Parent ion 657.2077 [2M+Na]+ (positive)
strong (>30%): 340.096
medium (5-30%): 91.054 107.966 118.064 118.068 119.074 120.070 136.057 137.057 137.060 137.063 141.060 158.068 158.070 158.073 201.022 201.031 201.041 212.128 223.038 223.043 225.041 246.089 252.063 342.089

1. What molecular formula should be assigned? C17H19NO3S
2. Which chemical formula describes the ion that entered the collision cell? C34H38N2NaO6S2+
3. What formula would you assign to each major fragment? 158.070 C9H11NaO+; 119.074 C8H9N+; 118.064 C8H8N+; 91.054 C7H7+
4. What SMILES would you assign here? c12ccccc1CCN2S(=O)(=O)c1ccc(OCC)c(C)c1
5. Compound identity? 1-(4-ethoxy-3-methylbenzenesulfonyl)-2,3-dihydro-1H-indole
6. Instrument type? Bruker timsTOF Pro 2
7. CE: 60 eV
8. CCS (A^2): 264.8
